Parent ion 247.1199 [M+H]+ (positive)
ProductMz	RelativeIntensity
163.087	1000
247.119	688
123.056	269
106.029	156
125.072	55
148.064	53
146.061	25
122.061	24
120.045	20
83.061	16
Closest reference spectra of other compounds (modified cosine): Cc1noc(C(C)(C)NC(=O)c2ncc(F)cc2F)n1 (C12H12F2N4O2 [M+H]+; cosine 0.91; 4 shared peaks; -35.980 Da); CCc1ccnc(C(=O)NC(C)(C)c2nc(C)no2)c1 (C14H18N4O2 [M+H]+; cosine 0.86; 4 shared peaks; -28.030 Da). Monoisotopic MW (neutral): 246.1117. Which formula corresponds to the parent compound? C12H14N4O2. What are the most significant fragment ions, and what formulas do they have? 163.087 C9H11N2O+, 123.056 C6H7N2O+, 106.029 C6H4NO+. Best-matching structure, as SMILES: c1ccncc1C(=O)NC(C)(C)c1noc(C)n1. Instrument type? Bruker timsTOF Pro 2. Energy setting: 20 eV. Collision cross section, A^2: 164.0.
